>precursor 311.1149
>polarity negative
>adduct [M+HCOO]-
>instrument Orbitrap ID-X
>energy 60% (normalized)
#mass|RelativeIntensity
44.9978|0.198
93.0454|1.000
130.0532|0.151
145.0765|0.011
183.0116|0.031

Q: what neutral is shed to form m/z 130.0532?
C8H9N2O3
What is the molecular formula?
C15H14N4O
Double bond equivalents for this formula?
11
Which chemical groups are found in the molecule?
urea; benzene ring; pyridine; indole
Deduced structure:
Cn1ccc2cc(NC(=O)Nc3cccnc3)ccc21
